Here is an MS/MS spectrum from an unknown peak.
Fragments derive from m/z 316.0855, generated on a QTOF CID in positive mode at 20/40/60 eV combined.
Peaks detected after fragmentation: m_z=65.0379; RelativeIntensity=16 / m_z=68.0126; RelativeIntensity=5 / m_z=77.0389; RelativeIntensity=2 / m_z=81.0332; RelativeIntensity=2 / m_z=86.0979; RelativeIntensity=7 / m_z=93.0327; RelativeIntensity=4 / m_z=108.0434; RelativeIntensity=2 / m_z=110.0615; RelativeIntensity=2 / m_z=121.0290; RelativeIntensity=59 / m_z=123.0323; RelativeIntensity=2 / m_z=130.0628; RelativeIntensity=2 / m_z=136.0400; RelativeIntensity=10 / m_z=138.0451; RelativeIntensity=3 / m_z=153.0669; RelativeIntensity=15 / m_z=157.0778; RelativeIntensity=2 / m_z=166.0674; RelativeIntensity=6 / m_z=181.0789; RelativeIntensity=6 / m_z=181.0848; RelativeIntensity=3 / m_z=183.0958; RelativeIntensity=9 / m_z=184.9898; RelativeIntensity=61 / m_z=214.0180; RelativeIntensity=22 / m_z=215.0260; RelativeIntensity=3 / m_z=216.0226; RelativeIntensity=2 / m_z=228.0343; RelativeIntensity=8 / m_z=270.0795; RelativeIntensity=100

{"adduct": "[M+H]+", "neutral_mass": "315.0777", "neutral_losses": "CH2O2 (formic acid (or H2O + CO)) to 270.0795", "formula": "C13H17NO6S", "rdbe": "6", "smiles": "CC(C)CC(NS(=O)(=O)c1cccc2c1OCO2)C(=O)O"}
